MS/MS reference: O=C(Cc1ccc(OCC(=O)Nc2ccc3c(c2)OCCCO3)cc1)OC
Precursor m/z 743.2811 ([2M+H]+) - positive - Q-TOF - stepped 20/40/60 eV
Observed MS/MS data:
119.047 4 C8H7O+
163.074 2 C10H11O2+
166.085 3 C9H12NO2+
178.087 23 C10H12NO2+
179.070 9 C10H11O3+
206.083 7 C11H12NO3+
207.085 6
312.125 19 C18H18NO4+
372.144 100 C20H22NO6+
Collision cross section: 270.9
